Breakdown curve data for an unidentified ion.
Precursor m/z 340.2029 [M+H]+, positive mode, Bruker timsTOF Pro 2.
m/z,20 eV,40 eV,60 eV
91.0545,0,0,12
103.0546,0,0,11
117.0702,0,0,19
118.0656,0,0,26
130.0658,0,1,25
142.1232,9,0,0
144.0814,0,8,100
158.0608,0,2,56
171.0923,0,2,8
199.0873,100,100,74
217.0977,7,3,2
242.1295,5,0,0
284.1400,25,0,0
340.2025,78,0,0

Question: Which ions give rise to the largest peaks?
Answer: 284.1400 C16H18N3O2+; 199.0873 C12H11N2O+; 130.0658 C9H8N+; 118.0656 C8H8N+; 91.0545 C7H7+
Question: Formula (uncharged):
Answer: C20H25N3O2
Question: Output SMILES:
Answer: C(C1CC1)C1COCCN1C(=O)c1nc(-c2cccc(C)c2)[nH]c1C
